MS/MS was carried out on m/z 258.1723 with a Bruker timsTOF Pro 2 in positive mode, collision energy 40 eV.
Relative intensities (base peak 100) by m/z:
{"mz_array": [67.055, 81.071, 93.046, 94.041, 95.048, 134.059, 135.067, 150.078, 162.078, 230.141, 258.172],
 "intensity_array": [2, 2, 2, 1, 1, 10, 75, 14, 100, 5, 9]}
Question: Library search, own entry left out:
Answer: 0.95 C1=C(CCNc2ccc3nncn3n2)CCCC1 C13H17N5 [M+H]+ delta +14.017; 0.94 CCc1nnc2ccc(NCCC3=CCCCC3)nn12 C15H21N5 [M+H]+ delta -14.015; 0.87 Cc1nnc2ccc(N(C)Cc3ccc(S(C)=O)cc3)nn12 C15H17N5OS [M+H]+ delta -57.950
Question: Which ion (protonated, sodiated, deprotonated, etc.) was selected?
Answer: [M+H]+
Question: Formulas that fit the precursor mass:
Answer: C14H19N5 (+3.8 ppm), C13H23NO4 (+9.0 ppm), C11H23N5S (-9.3 ppm); 6 CHNOPSFCl formulas within 10 ppm
Question: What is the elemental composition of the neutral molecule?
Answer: C14H19N5
Question: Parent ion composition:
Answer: C14H20N5+
Question: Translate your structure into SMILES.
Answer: Cc1nnc2ccc(NCCC3=CCCCC3)nn12
